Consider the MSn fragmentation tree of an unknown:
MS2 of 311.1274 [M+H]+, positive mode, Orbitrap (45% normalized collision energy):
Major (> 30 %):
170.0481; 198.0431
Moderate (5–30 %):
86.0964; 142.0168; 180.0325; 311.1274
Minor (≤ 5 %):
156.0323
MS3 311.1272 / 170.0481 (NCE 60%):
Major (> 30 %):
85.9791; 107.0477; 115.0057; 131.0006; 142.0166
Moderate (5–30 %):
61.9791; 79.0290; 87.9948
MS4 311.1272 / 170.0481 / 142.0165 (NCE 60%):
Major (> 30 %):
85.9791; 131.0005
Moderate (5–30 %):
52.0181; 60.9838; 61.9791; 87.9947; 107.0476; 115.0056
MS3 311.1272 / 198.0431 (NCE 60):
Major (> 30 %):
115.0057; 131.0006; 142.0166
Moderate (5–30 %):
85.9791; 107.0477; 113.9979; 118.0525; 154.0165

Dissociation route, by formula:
C14H20ClN4O2+, minus C7H11NO2 gives C7H9ClN3+, minus C2H4 gives C5H5ClN3+
C14H20ClN4O2+, minus C6H11NO gives C8H9ClN3O+
Formula: C14H19ClN4O2
Smiles: N1(C(=O)C2CN(c3ncc(Cl)cn3)CCO2)CCCCC1
